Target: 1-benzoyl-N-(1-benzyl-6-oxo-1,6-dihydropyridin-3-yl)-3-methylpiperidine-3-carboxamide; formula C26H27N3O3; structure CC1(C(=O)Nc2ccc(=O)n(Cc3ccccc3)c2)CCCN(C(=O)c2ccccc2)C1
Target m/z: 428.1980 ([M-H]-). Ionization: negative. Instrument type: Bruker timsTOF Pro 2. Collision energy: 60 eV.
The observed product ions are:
107.0252	10	C5H3N2O-
108.0325	6	C5H4N2O-
135.0200	100	C6H3N2O2-
146.0617	4	C9H8NO-
